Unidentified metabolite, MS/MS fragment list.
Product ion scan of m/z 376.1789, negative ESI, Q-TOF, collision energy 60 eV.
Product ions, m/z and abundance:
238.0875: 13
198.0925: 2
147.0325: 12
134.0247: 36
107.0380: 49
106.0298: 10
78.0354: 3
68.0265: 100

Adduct [M-H]- -> M = 376.1789 + 1.0073 = 377.1862 Da
Formula: C21H23N5O2, +2.7 ppm, RDBE 13 (one of 60 candidates at 10 ppm).
Consistent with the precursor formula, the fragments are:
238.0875 C15H12NO2-, loss of C6H10N4
147.0325 C6H3N4O-, loss of C15H19NO
134.0247 C7H4NO2-, loss of C14H18N4
107.0380 C4H3N4-, loss of C17H19NO2
106.0298 C6H4NO-, loss of C15H18N4O
78.0354 C5H4N-, loss of C16H18N4O2
68.0265 C2H2N3-, loss of C19H20N2O2
Substructures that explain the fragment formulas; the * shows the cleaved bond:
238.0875 *CC(=O)Nc1ccc(Oc2cccc(C)c2)cc1
134.0247 *Oc1ccc(NC(*)=O)cc1
106.0298 *Nc1ccc(O*)cc1
68.0265 *n1cncn1
The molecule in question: N-[4-(3-methylphenoxy)phenyl]-2-[3-(1H-1,2,4-triazol-1-yl)pyrrolidin-1-yl]acetamide (C21H23N5O2), SMILES c1ncn(C2CCN(CC(=O)Nc3ccc(Oc4cccc(C)c4)cc3)C2)n1.
